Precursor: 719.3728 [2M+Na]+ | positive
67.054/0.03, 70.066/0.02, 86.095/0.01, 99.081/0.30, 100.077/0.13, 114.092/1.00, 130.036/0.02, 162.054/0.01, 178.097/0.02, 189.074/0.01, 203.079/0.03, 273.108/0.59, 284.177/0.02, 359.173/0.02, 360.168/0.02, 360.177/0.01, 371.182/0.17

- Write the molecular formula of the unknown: C16H24N6O3
- Which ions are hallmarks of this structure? 100.077 = methylene-morpholinium
- What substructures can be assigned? methoxy; tertiary amine; morpholine
- SMILES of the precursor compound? COC1(c2noc(-c3cn(CCN4CCOCC4)nn3)n2)CCCC1
- Instrument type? Bruker timsTOF Pro 2
- Collision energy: 60 eV
- CCS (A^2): 268.5
